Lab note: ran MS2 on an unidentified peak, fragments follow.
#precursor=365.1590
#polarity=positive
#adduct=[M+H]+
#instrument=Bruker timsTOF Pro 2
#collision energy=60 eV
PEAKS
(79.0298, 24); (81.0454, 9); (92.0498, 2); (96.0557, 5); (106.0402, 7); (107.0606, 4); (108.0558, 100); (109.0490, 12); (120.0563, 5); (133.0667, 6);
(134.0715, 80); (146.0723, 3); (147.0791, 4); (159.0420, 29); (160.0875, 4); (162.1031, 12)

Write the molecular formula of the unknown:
C18H19F3N4O
Molecule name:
N-[1-(pyrimidin-2-yl)piperidin-4-yl]-2-[4-(trifluoromethyl)phenyl]acetamide
Structure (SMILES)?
O=C(Cc1ccc(C(F)(F)F)cc1)NC1CCN(c2ncccn2)CC1
